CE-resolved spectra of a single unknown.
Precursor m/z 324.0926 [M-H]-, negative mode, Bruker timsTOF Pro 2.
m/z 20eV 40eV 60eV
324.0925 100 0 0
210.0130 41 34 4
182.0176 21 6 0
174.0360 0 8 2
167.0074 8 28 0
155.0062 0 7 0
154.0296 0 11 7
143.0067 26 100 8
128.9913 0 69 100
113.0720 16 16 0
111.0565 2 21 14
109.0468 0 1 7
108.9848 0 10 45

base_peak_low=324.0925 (C15H16ClFN3O2-); base_peak_high=128.9913 (C6H3ClF-)
{"fragments": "210.0130 C10H6ClFNO-; 182.0176 C9H6ClFN-; 167.0074 C9H5ClF-; 154.0296 C10H4NO-; 143.0067 C7H5ClF-; 128.9913 C6H3ClF-; 113.0720 C5H9N2O-; 111.0565 C5H7N2O-", "formula": "C15H17ClFN3O2", "smiles": "CN1CCN(C(=O)NC2CC2c2ccc(Cl)c(F)c2)CC1=O", "name": "N-[(1R,2S)-2-(4-chloro-3-fluorophenyl)cyclopropyl]-4-methyl-3-oxopiperazine-1-carboxamide"}
